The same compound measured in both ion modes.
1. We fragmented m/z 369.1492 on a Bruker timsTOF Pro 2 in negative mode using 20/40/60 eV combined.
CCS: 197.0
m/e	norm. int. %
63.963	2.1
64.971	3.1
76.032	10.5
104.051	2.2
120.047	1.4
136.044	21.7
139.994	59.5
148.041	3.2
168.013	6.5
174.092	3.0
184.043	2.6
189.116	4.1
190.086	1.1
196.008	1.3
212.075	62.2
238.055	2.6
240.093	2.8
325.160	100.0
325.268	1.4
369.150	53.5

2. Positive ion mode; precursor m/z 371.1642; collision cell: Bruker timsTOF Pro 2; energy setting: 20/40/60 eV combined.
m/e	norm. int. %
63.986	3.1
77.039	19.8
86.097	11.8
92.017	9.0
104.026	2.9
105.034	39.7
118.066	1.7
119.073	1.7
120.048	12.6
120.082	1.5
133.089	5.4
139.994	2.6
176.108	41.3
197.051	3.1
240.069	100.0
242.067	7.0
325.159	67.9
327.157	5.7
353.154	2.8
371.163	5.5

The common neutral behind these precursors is 370.1565 from 369.1492 as [M-H]-; 370.1569 from 371.1642 as [M+H]+.
From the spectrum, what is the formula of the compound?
C17H26N2O5S
Assign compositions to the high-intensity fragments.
from the [M-H]- precursor, 325.160 C16H25N2O3S-, 212.075 C10H14NO2S-, 139.994 C6H4O2S-, 136.044 C4H10NO2S-, 76.032 C6H4-
Proposed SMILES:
CCN(CC)S(=O)(=O)c1ccc(C(=O)NC(C(=O)O)C(C)(C)C)cc1
